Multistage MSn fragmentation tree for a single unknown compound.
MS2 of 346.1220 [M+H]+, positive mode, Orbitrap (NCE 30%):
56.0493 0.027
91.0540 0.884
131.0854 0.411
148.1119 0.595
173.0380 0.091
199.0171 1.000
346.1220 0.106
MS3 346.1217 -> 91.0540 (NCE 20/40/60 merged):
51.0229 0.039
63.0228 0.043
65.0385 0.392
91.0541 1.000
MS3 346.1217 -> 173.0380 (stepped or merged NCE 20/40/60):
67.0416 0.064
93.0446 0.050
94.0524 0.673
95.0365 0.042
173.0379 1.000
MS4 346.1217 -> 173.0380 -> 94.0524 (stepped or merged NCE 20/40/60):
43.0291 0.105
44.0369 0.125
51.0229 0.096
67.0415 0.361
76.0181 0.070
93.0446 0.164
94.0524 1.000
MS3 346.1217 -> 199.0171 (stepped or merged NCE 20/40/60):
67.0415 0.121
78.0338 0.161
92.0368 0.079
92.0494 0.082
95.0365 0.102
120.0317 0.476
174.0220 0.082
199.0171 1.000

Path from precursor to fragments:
C17H20N3O3S+ -(C10H13N3O3S)-> C7H7+
C17H20N3O3S+ -(C11H11NO)-> C6H9N2O2S+ -(CH3O2S)-> C5H6N2+
C17H20N3O3S+ -(C10H13N)-> C7H7N2O3S+
Formula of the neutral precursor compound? C17H19N3O3S
Tentative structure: CC1(c2ccccc2)CN(C(=O)Nc2ccc(S(C)(=O)=O)cn2)C1
